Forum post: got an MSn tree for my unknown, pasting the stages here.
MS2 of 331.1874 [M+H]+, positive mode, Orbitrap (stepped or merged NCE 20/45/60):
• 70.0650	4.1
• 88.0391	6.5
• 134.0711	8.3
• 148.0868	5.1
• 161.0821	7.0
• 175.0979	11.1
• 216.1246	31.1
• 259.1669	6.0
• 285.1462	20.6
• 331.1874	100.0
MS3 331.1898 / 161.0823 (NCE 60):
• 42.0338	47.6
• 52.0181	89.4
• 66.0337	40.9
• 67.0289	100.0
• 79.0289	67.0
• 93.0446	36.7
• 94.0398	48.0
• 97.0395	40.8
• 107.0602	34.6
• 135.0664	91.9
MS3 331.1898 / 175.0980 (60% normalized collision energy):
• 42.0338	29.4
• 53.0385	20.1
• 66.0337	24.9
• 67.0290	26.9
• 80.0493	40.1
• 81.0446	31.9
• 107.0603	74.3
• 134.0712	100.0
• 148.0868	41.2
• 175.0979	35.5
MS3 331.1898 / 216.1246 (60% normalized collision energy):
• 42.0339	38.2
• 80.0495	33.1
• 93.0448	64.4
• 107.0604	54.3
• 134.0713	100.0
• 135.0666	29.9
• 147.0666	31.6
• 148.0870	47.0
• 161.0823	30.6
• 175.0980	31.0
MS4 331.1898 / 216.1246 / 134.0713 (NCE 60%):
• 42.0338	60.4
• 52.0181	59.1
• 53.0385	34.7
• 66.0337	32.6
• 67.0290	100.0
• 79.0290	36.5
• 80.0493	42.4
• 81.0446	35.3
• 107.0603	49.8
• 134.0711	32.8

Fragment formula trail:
C16H23N6O2+, minus C8H14N2O2 gives C8H9N4+
C16H23N6O2+, minus C7H12N2O2 gives C9H11N4+
C16H23N6O2+, minus C5H9NO2 gives C11H14N5+, minus C4H6N2 gives C7H8N3+
formula: C16H22N6O2
smiles: CCOC(=O)N1CCN(c2nccnc2-n2nc(C)cc2C)CC1
